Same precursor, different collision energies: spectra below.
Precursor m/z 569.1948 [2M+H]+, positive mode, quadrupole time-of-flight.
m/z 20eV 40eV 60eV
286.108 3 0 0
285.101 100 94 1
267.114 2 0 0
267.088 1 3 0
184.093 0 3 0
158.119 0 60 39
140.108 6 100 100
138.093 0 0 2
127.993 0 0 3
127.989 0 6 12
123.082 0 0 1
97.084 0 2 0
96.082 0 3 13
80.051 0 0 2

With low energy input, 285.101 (C13H18ClN2O3+) is the prominent product ion; with high energy input, 140.108 (C8H14NO+) is.
- Main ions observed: 285.101 C13H18ClN2O3+; 158.119 C8H16NO2+; 140.108 C8H14NO+; 127.989 C5H3ClNO+; 96.082 C6H10N+
- What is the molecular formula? C13H17ClN2O3
- Identify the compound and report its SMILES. O=C(O)CCC1CCCN(C(=O)c2cc(Cl)c[nH]2)C1
